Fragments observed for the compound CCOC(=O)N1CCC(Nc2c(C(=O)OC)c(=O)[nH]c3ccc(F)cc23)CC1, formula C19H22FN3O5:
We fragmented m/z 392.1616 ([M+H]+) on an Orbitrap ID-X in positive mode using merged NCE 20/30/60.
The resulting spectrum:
 mass/charge       height          ion
======================================
     67.0540           15        C5H7+
     82.0649           17       C5H8N+
    126.0548           11     C6H8NO2+
    154.0861           37    C8H12NO2+
    241.0773           61  C14H10FN2O+
    243.0929           13  C14H12FN2O+
    253.0773           12  C15H10FN2O+
    271.0878           36 C15H12FN2O2+
    314.0935           15 C16H13FN3O3+
    342.1245           55 C18H17FN3O3+
    360.1349          100 C18H19FN3O4+
    392.1616           25 C19H23FN3O5+
